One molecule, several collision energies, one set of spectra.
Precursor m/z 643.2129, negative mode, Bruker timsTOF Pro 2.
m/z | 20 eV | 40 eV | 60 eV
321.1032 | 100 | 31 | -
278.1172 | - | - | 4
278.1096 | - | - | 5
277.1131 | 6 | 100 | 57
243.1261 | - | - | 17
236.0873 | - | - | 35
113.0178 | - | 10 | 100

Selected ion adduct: [2M-H]-
Formula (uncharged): C14H18N4O3S
Putative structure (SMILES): Cc1nn(C)c(C)c1C(C)C(=O)NCc1nc(C(=O)O)cs1
